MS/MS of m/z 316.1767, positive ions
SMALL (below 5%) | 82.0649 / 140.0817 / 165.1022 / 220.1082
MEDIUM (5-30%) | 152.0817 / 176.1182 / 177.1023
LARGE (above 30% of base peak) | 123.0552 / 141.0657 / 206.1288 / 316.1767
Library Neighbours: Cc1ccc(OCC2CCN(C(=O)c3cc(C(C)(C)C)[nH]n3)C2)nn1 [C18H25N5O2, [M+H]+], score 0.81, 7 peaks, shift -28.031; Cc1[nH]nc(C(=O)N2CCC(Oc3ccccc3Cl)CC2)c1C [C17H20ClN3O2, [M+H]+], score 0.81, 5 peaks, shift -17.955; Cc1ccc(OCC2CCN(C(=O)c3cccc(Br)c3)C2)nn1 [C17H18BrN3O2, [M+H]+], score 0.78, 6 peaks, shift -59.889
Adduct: [M+H]+
Formula: C16H21N5O2
Fragments: 220.1082 C11H14N3O2+; 206.1288 C11H16N3O+; 177.1023 C10H13N2O+; 176.1182 C10H14N3+; 152.0817 C7H10N3O+; 123.0552 C6H7N2O+
Rdbe: 9
Smiles: Cc1ccc(OCC2CCN(C(=O)c3cc(C)nn3C)C2)nn1
Name: 3-{[1-(1,3-dimethyl-1H-pyrazole-5-carbonyl)pyrrolidin-3-yl]methoxy}-6-methylpyridazine
Instrument: Orbitrap ID-X
Collision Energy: NCE 20
